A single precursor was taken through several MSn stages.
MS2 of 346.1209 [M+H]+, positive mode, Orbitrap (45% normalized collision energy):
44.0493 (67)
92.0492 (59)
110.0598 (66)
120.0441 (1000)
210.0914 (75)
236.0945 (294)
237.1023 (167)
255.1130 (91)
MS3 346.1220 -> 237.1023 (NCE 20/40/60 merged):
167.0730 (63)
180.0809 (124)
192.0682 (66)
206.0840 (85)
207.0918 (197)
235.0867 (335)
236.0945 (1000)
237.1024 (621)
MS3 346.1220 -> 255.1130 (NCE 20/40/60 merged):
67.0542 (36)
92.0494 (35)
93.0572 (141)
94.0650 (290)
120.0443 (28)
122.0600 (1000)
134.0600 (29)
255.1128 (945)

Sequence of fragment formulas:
C17H20N3O3S+ -(C2H7NO2S)-> C15H13N2O+
formula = C17H19N3O3S
smiles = Cc1ccc(C(=O)N2CCc3ccc(S(=O)(=O)N(C)C)cc32)cn1
